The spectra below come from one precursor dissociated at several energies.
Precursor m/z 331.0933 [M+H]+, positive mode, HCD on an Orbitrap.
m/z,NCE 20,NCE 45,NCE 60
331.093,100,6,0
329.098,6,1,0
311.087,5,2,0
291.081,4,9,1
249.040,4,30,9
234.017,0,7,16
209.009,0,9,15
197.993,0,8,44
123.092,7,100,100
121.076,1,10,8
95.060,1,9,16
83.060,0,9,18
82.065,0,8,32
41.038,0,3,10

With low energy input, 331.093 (C14H15ClF3N4+) is the prominent product ion; with high energy input, 123.092 (C7H11N2+) is.
{"fragments": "249.040 C10H9ClF3N2+, 234.017 C9H6ClF3N2+, 209.009 C7H5ClF3N2+, 197.993 C9H3ClF2N+, 123.092 C7H11N2+, 95.060 C5H7N2+, 83.060 C4H7N2+, 41.038 C3H5+", "formula": "C14H14ClF3N4", "smiles": "Cc1nccn1CC1CN(c2ncc(C(F)(F)F)cc2Cl)C1"}
